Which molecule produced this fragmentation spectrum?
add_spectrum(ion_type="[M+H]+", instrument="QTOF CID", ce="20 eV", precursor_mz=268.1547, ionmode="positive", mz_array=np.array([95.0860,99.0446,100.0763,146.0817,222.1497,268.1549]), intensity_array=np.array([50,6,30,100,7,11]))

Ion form [M+H]+; neutral M computed as 268.1547 - 1.0073 = 267.1474.
A 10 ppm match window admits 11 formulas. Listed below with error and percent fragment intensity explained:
C14H21NO4 +1.4 ppm, 100%
C8H22N5O3P +5.2 ppm, 100%
C7H18FN7O3 +7.1 ppm, 96%
Tie-break: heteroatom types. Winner C14H21NO4 (+1.4 ppm, RDBE 5); runner-up C8H22N5O3P needs more element kinds.
Peak-by-peak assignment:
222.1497 C13H20NO2+, loss of formic acid (or H2O + CO) (CH2O2)
146.0817 C6H12NO3+, loss of C8H10O
100.0763 C5H10NO+, loss of C9H12O3
99.0446 C5H7O2+, loss of C9H15NO2
95.0860 C7H11+, loss of C7H11NO4
Which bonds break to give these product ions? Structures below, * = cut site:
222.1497 *C1(NC(=O)CC2=CCCCC2)CCOCC1
146.0817 *NC1(C(=O)O)CCOCC1
100.0763 *NC1(*)CCOCC1
95.0860 *CC1=CCCCC1
Conclusion: 4-[2-(cyclohex-1-en-1-yl)acetamido]oxane-4-carboxylic acid, C14H21NO4, OC(=O)C1(NC(=O)CC2=CCCCC2)CCOCC1.
